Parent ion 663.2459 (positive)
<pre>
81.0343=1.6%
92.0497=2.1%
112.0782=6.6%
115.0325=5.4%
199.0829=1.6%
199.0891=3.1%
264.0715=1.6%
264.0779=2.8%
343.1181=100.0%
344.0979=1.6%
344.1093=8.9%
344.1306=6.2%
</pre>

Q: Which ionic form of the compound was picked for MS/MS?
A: [2M+Na]+
Q: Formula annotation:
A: C18H16N4O2
Q: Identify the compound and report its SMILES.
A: O=C(NC1CC1)c1cccc(NC(=O)c2n[nH]c3ccccc23)c1
Q: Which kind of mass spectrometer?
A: Bruker timsTOF Pro 2
Q: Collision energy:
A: 60 eV
Q: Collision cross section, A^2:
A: 254.5
